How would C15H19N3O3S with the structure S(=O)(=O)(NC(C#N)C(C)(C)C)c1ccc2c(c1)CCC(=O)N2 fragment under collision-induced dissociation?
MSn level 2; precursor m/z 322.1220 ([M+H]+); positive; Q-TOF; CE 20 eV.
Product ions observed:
86.0965;2 C5H12N+
146.0608;4 C9H8NO+
162.0547;4
210.0222;100 C9H8NO3S+
212.0206;8
295.1114;96 C14H19N2O3S+
297.1110;8
322.1225;86 C15H20N3O3S+
CCS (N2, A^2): 182.6
